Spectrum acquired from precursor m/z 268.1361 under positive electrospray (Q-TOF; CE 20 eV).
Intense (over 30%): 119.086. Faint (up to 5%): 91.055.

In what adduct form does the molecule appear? [M+H]+
Q: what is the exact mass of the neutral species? 267.1293
Formulas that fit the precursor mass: C14H21NO2S (-1.8 ppm), C11H22FNO3S (-6.1 ppm), C9H16F3N5O (-7.0 ppm), C12H20F3NS (+7.4 ppm), C10H17N7S (+8.3 ppm); 14 CHNOPSFCl formulas within 10 ppm
So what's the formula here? C14H21NO2S
Candidate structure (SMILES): C(CC)NC(=O)CS(=O)Cc1cc(C)ccc1C
